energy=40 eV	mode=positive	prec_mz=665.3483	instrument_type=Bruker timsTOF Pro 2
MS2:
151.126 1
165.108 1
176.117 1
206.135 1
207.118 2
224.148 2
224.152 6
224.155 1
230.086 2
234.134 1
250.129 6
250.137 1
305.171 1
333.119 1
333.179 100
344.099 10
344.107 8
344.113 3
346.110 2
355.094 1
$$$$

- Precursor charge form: [2M+H]+
- Formula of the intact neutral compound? C14H20N8O2
- Which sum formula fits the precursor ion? C28H41N16O4+
- What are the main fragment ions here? 333.179 C14H21N8O2+, 250.129 C11H16N5O2+, 224.152 C10H18N5O+
- Identify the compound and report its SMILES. Cn1nncc1C(=O)NC1CCCCC1NC(=O)c1cnnn1C
